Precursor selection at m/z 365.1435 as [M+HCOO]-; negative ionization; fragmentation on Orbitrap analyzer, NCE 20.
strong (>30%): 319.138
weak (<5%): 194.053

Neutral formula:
C16H18F2N4O
Structure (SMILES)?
O=C(CCC1CCNC1)Nc1cc(-c2cc(F)cc(F)c2)[nH]n1
